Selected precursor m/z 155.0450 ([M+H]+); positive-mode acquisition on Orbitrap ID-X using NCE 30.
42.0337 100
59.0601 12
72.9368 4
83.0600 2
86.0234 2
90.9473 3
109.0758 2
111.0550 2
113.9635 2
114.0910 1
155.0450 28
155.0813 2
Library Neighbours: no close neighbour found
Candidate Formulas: C4H8F2N2S (+0.6 ppm), C6H6N2O3 (-0.8 ppm)
Formula: C6H6N2O3
Smiles: Cn1cnc(C(=O)O)cc1=O
